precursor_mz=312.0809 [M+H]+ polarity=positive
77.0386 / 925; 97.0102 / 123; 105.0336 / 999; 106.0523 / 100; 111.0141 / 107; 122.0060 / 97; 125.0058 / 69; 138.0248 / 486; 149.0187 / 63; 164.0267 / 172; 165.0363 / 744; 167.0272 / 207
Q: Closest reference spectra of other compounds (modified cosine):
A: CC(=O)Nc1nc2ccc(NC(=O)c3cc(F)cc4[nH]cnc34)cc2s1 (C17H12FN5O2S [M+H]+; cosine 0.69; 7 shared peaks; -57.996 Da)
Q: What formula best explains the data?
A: C16H13N3O2S
Q: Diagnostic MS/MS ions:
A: 105.0336 = benzoyl; 77.0386 = phenyl
Q: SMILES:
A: CC(=O)Nc1nc2ccc(NC(=O)c3ccccc3)cc2s1
Q: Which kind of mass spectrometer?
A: Bruker timsTOF Pro 2
Q: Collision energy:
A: 60 eV
Q: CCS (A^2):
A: 177.0
